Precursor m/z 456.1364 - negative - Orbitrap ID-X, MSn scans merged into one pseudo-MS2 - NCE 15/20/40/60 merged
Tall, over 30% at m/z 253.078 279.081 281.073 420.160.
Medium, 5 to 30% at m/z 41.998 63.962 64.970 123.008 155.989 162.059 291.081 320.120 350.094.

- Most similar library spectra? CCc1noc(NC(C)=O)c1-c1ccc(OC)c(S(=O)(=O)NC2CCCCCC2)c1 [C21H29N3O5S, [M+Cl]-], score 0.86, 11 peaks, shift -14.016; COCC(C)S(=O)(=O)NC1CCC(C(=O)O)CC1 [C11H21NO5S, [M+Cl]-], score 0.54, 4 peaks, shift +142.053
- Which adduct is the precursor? [M+Cl]-
- Possible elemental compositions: C20H27N3O5S (-0.3 ppm), C17H29Cl2F4N3 (-1.1 ppm), C13H33ClN5O4PS (-2.2 ppm); 76 CHNOPSFCl formulas within 5 ppm
- Determine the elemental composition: C20H27N3O5S
- Compound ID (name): N-(3-ETHYL-4-{4-METHOXY-3-[(4-METHYLPIPERIDIN-1-YL)SULFONYL]PHENYL}-1,2-OXAZOL-5-YL)ACETAMIDE
- Structure, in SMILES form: CCc1noc(NC(C)=O)c1-c1ccc(OC)c(S(=O)(=O)N2CCC(C)CC2)c1
